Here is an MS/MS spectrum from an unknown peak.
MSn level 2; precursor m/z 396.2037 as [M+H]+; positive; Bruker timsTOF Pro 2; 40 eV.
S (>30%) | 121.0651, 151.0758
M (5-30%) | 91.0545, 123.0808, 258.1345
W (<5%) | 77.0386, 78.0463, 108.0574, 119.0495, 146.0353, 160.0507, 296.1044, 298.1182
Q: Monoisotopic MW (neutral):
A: 395.1957
Q: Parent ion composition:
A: C21H26N5O3+
Q: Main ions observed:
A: 151.0758 C9H11O2+; 123.0808 C8H11O+; 121.0651 C8H9O+
Q: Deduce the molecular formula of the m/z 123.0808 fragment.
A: C8H11O+
Q: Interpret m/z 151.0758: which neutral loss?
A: C12H15N5O
Q: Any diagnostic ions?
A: 121.0651 = methoxybenzyl; 91.0545 = benzyl/tropylium; 77.0386 = phenyl
Q: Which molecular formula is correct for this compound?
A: C21H25N5O3
Q: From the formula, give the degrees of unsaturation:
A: 12
Q: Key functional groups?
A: amide; methoxy; secondary amine; benzene ring; pyridine; pyrazole
Q: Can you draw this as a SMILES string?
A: COc1ccc(Cn2ncc3cc(C(=O)N4CCCNCC4)cnc32)c(OC)c1
